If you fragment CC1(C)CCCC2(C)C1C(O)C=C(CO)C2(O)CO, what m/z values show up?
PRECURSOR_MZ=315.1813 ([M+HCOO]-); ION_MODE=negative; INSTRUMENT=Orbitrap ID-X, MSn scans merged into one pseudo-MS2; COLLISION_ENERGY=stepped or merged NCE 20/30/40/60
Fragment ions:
masses: [44.9978,191.1438,203.1435,205.1228,221.1539,233.1538,269.1745,315.1797]
heights: [100,9,12,5,9,33,40,12]
